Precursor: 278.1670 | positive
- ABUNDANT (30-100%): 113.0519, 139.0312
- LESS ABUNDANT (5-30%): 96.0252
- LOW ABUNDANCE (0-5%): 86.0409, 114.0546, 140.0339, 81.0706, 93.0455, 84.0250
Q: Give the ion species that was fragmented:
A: [M+H]+
Q: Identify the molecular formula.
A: C15H20FN3O
Q: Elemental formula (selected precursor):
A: C15H21FN3O+
Q: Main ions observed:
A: 139.0312 C6H4FN2O+; 113.0519 C5H6FN2+; 96.0252 C5H3FN+
Q: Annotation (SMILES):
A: C1CCC(C2CC2)CC1NC(=O)Nc1cncc(F)c1
Q: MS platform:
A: Bruker timsTOF Pro 2
Q: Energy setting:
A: 40 eV
Q: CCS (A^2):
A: 176.7
